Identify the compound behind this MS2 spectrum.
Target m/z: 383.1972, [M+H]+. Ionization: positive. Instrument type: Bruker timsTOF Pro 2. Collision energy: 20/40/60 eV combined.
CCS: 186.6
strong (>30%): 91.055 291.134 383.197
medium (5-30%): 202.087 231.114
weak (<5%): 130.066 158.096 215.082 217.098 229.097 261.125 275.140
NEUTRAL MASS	382.1893
PRECURSOR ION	C22H27N2O4+
FRAGMENTS	291.134 C15H19N2O4+; 275.140 C15H19N2O3+; 261.125 C14H17N2O3+; 231.114 C13H15N2O2+; 202.087 C12H12NO2+; 158.096 C11H12N+; 130.066 C9H8N+; 91.055 C7H7+
NEUTRAL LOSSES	C7H8 (toluene) to 291.134
DIAGNOSTIC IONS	91.055 = benzyl/tropylium
FORMULA	C22H26N2O4
RDBE	11
GROUPS	alcohol; tertiary amine; carbamate; benzene ring
SMILES	C(C(O)COCc1ccccc1)N1CCc2c(cccc2N2CCOC2=O)C1
